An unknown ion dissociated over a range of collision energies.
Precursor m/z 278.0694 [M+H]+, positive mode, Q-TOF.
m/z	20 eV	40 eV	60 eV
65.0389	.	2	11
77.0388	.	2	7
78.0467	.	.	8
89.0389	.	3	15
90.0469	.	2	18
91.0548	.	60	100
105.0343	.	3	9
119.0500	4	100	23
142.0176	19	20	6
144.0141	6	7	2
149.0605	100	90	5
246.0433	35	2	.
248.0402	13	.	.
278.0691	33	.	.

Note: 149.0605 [C9H9O2+] is the top peak at low CE, replaced by 91.0548 [C7H7+] once the energy is high.
Q: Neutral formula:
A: C13H12ClN3O2
Q: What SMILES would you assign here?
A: COC(=O)c1cccc(CNc2ncc(Cl)cn2)c1
Q: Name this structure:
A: methyl 3-{[(5-chloropyrimidin-2-yl)amino]methyl}benzoate
